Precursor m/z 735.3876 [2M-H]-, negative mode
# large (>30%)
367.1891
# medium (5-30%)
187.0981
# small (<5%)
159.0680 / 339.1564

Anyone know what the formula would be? C19H24N6O2
Calculate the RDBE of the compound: 11
Structure, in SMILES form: CCCc1noc(CCCC(=O)Nc2ccc3nnc(C4CCC4)n3c2)n1
Which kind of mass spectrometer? Bruker timsTOF Pro 2
CE: 20/40/60 eV combined
CCS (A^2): 274.1
